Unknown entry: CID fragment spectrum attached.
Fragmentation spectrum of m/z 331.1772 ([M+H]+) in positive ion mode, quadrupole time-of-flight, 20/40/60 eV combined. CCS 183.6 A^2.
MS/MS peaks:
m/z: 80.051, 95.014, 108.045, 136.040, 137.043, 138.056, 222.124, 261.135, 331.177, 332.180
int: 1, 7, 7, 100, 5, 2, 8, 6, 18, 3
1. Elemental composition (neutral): C17H22N4O3
2. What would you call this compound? 1-methyl-5-{3-[5-(propan-2-yl)-1,2,4-oxadiazol-3-yl]piperidine-1-carbonyl}-1,2-dihydropyridin-2-one
3. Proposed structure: CC(C)c1nc(C2CCCN(C(=O)c3ccc(=O)n(C)c3)C2)no1
